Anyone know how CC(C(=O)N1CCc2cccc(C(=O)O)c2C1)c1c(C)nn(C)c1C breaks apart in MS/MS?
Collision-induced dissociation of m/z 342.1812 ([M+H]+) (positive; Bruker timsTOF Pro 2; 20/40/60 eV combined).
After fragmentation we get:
82.066(5.6)
123.092(2.7)
137.108(96.2)
160.077(5.1)
342.182(100.0)
Collision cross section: 179.2
